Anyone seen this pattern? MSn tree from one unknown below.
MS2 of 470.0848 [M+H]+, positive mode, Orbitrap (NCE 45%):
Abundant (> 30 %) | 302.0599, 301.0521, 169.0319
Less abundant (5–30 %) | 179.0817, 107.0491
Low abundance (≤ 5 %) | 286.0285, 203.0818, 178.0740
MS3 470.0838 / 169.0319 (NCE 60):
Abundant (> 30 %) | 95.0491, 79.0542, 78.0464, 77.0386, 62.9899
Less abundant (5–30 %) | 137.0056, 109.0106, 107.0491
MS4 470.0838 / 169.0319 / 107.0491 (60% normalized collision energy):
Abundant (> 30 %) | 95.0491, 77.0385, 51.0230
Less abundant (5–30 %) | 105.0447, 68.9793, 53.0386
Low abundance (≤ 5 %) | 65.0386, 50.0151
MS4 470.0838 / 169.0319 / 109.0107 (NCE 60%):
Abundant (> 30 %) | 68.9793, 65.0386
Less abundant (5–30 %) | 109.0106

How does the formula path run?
C22H20N3O5S2+, minus C14H11N3O3S gives C8H9O2S+, minus CH2OS gives C7H7O+
C22H20N3O5S2+, minus C14H11N3O3S gives C8H9O2S+, minus C2H4O2 gives C6H5S+
Formula: C22H19N3O5S2
Smiles: COc1cc2ncn(-c3cc(OCc4ccccc4S(C)(=O)=O)c(C#N)s3)c2cc1OC
